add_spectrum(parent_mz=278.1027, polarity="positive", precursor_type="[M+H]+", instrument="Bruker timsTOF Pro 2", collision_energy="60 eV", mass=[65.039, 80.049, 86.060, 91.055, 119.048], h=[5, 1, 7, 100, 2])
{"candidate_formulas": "C14H15NO5 (+1.4 ppm), C15H19NS2 (-1.7 ppm), C9H16ClN5O3 (+4.5 ppm), C7H18ClF2N5S (+5.3 ppm); 21 CHNOPSFCl formulas within 10 ppm", "formula": "C14H15NO5", "precursor_ion": "C14H16NO5+", "smiles": "O=C(O)C1CN(C(=O)C2COc3ccccc32)CCO1"}
